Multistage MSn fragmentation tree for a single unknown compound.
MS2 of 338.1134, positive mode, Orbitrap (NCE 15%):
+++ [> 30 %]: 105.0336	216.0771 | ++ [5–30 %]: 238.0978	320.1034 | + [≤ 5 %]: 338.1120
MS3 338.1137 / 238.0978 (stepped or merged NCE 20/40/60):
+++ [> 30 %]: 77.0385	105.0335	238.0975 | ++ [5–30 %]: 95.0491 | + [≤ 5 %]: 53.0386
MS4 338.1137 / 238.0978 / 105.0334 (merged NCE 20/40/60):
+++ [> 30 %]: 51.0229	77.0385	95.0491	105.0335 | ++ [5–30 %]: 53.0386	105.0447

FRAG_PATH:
C18H16N3O4+, minus C4H4O3 gives C14H12N3O+, minus C7H7N3 gives C7H5O+
1. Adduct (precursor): [M+H]+
2. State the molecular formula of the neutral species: C18H15N3O4
3. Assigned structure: O=C(O)CCC(=O)Nc1ccc2c(cnn2C(=O)c2ccccc2)c1
4. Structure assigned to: 4-[(1-benzoyl-1H-indazol-5-yl)amino]-4-oxobutanoic acid
